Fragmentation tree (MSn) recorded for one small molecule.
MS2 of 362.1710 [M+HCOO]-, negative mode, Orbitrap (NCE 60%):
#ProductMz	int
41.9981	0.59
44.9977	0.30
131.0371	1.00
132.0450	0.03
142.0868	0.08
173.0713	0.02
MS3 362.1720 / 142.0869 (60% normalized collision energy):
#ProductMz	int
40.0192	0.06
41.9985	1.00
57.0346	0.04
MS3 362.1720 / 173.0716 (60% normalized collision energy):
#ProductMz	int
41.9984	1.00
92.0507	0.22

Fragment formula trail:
C18H24N3O5-, minus C11H12N2O3 gives C7H12NO2-
C18H24N3O5-, minus C8H15NO4 gives C10H9N2O-
Q: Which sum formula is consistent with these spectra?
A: C17H23N3O3
Q: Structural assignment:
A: Cc1noc(-c2ccccc2)c1NC(=O)NC(C)(C)C(C)(C)O
